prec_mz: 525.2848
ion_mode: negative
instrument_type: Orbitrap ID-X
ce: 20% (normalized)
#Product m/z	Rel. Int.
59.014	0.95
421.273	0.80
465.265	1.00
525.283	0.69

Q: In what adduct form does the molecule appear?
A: [M-H]-
Q: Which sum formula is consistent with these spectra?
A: C31H42O7
Q: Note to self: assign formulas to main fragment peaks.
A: 421.273 C28H37O3-, 59.014 C2H3O2-
Q: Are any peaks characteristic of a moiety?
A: 59.014 = acetate or sugar cross-ring ion
Q: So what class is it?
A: Lipids and lipid-like molecules > Steroids and steroid derivatives > Steroid esters
Q: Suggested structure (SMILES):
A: CC(=O)OC1CC2(C)C(CCC3C4(C)C=CC(=O)C(C)C4C(O)C(=O)C32C)C1=C(CCC=C(C)C)C(=O)O
Q: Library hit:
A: Helvolinic acid
